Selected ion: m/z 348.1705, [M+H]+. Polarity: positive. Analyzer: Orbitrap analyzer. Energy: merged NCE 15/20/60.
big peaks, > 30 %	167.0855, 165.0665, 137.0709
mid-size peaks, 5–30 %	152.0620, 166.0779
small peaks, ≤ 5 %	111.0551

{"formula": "C21H21N3O2", "precursor_ion": "C21H22N3O2+", "groups": "amide, benzene ring", "smiles": "Cc1ccc(=O)n(C(C)C(=O)NC(c2ccccc2)c2ccccc2)n1"}
